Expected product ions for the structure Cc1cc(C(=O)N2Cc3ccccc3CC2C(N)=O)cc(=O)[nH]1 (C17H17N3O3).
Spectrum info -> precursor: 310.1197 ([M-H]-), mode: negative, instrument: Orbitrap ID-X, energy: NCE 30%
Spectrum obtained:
high: 151.0506, 41.9981, 108.0450, 310.1190, 267.1131. mid: 251.0818, 158.0605, 136.0397, 201.0662, 293.0926, 265.0975, 249.1026.
